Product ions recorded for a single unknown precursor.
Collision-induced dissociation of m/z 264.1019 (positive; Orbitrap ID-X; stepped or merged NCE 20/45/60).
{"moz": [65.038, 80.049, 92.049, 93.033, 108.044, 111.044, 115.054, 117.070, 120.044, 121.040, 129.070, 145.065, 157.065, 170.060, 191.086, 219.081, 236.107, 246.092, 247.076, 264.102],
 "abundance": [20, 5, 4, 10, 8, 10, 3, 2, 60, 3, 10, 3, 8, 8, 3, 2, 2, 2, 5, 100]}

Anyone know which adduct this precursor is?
[M+H]+
Which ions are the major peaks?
247.076 C17H11O2+, 170.060 C11H8NO+, 145.065 C10H9O+, 129.070 C10H9+, 120.044 C7H6NO+, 93.033 C6H5O+, 92.049 C6H6N+, 65.038 C5H5+
Observed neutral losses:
H3N (ammonia) to 247.076
From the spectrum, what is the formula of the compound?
C17H13NO2
How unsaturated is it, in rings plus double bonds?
12
Proposed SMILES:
c1(O)ccccc1N=Cc1c(O)ccc2ccccc12
Substance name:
HAMNO
